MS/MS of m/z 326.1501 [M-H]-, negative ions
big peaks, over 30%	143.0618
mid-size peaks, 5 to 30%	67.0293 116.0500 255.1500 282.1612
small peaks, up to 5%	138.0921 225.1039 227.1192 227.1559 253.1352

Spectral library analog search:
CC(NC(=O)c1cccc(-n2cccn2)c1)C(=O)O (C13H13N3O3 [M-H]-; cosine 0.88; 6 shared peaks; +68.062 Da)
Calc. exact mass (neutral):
327.1583
What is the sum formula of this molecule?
C18H21N3O3
What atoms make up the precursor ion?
C18H20N3O3-
Peak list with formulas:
282.1612 C17H20N3O-, 143.0618 C9H7N2-, 116.0500 C8H6N-, 67.0293 C3H3N2-
What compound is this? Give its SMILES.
C(CC(=O)O)C1CCCCN1C(=O)c1cccc(-n2cccn2)c1
Annotated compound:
3-{1-[3-(1H-pyrazol-1-yl)benzoyl]piperidin-2-yl}propanoic acid
Which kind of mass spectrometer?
Bruker timsTOF Pro 2
Energy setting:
40 eV
CCS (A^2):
178.2
